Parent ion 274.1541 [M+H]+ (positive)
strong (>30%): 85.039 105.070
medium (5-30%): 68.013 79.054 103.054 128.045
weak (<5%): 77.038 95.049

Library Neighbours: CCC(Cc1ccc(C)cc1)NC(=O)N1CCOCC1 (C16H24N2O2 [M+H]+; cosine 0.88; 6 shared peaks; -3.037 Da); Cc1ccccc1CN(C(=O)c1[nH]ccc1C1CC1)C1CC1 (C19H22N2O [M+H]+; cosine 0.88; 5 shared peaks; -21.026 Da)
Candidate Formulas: C10H19F4N3O (+1.5 ppm), C15H19N3O2 (-3.3 ppm), C7H21ClFN7O (-4.4 ppm); 6 CHNOPSFCl formulas within 5 ppm
Formula: C15H19N3O2
Fragments: 128.045 C4H6N3O2+, 105.070 C8H9+, 103.054 C8H7+, 85.039 C3H5N2O+, 79.054 C6H7+
Diagnostic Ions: 77.038 = phenyl
Rdbe: 8
Smiles: CC(Nc1cc(=O)n(C(C)C)c(=O)[nH]1)c1ccccc1
Name: Mavacamten
Instrument: Orbitrap ID-X
Collision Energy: NCE 60
